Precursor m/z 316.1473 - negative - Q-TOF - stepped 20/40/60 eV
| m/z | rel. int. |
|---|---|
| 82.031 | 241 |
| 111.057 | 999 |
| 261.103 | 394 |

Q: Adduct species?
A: [M-H]-
Q: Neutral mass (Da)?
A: 317.1540
Q: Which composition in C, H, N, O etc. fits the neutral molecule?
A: C17H20FN3O2
Q: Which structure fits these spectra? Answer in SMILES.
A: C#CCNC(=O)CNC(=O)NCC1(c2ccc(F)cc2)CCC1
